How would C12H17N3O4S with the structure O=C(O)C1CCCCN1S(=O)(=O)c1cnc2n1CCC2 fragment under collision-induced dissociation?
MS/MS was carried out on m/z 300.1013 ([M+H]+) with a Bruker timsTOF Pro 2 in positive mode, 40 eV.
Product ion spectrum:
171.023 999
139.033 860
157.043 598
95.061 522
123.056 472
83.073 373
107.061 294
254.096 236
84.081 187
155.028 183
68.050 183
82.066 174
